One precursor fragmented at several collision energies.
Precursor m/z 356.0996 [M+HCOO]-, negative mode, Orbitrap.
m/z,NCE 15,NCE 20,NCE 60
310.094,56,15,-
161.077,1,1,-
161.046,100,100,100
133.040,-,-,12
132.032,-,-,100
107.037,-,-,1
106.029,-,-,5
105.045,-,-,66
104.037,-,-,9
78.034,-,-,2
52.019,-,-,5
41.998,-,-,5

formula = C15H13N5O3
smiles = COc1ccc(NC(=O)Nc2ccc3[nH]nnc(=O)c3c2)cc1
